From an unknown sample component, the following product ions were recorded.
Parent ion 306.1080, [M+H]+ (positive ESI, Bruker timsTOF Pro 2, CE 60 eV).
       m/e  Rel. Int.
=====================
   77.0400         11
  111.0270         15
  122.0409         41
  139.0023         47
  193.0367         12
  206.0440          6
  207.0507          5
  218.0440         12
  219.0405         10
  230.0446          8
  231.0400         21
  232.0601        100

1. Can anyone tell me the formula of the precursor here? C15H17FN3OS+
2. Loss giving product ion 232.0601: C2H6N2O
3. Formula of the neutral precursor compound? C15H16FN3OS
4. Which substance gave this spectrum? 2-amino-N-[2-(4-fluorophenyl)-4,5,6,7-tetrahydro-1,3-benzothiazol-7-yl]acetamide
5. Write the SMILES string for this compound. N(C(=O)CN)C1CCCc2nc(-c3ccc(F)cc3)sc21
